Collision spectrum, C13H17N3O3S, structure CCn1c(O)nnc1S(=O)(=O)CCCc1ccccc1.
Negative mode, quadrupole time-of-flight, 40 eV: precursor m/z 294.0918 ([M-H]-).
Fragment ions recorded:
Tall [30-100%]: [63.963 [O2S-] / 183.049 [C9H11O2S-]]
Medium [5-30%]: [64.971 [HO2S-]]
